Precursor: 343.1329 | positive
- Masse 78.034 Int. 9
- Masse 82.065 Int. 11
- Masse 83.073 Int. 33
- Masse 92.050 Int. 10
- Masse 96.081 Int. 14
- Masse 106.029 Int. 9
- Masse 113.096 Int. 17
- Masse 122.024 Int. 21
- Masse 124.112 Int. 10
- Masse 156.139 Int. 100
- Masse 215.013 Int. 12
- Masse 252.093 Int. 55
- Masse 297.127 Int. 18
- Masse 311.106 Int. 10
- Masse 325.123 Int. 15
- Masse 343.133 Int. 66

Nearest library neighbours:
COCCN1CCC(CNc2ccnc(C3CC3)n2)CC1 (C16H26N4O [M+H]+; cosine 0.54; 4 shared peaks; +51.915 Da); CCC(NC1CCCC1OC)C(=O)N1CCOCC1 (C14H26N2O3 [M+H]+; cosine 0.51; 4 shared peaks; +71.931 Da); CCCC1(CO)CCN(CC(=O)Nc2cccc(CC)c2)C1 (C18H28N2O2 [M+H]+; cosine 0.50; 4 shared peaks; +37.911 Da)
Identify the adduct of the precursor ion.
[M+H]+
Formulas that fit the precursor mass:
C15H28ClFOS2 (+0.6 ppm), C15H22N2O5S (+2.0 ppm), C10H17F3N6O4 (-2.1 ppm), C11H18N8O3S (+9.8 ppm); 74 CHNOPSFCl formulas within 10 ppm
Give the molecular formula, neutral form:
C15H22N2O5S
Which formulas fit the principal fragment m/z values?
325.123 C15H21N2O4S+, 297.127 C14H21N2O3S+, 156.139 C9H18NO+, 122.024 C6H4NO2+, 113.096 C7H13O+, 96.081 C6H10N+, 83.073 C5H9N+, 82.065 C5H8N+
2D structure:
CCCC1(COC)CCCN1S(=O)(=O)c1ccc(C(=O)O)nc1
Which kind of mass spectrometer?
Bruker timsTOF Pro 2
Energy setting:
stepped 20/40/60 eV
Collision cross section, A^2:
178.1
